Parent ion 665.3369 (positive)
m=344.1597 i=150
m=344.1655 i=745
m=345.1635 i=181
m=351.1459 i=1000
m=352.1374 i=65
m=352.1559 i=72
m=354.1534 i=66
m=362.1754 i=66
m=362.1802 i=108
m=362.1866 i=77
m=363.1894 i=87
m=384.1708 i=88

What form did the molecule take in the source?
[2M+Na]+
Q: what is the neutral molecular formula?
C18H24FNO3
Instrument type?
Bruker timsTOF Pro 2
Which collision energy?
20 eV
Collision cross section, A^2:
258.5
